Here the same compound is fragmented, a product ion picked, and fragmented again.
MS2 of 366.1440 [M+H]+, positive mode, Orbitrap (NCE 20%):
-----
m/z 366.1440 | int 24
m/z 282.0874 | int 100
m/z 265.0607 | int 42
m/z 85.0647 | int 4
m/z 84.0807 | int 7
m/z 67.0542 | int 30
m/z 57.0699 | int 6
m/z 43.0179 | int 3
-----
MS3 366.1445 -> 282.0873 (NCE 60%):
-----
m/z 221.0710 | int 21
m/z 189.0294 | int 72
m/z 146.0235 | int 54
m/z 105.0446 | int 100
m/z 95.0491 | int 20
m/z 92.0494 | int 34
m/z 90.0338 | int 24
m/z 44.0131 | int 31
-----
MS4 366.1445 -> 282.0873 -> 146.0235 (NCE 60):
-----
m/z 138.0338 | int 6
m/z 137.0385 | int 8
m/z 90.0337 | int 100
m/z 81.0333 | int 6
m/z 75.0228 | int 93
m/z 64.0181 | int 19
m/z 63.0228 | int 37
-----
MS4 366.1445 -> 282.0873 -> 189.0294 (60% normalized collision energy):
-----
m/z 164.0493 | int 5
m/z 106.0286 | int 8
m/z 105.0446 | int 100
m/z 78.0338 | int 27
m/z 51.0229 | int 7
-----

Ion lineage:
C20H20N3O4+ -(C5H8O)-> C15H12N3O3+ -(C7H8N2O)-> C8H4NO2+
C20H20N3O4+ -(C5H8O)-> C15H12N3O3+ -(C6H7N)-> C9H5N2O3+
Which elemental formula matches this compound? C20H19N3O4
Best-matching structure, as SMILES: O=C(NC(CO)C1CC1)c1ccc2c(=O)n(-c3ccccc3)c(=O)[nH]c2c1
